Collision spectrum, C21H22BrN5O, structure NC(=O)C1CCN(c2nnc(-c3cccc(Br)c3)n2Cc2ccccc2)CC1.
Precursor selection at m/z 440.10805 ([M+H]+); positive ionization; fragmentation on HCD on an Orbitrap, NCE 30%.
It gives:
mass: 91.05406 303.02410 348.04489 395.08601 423.08081
abundance: 100 8 2 8 12
